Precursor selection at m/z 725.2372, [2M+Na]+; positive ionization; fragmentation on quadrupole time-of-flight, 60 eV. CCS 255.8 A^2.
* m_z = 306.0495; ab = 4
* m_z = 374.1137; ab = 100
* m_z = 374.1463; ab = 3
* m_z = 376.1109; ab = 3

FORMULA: C18H22ClNO4
FRAGMENTS: 306.0495 C13H14ClNNaO4+
GROUPS: carboxylic acid, amide, benzene ring, piperidine, aryl chloride
SMILES: O=C(O)C1CCCN(C(=O)c2cc(Cl)ccc2OC2CCCC2)C1
NAME: 1-[5-chloro-2-(cyclopentyloxy)benzoyl]piperidine-3-carboxylic acid
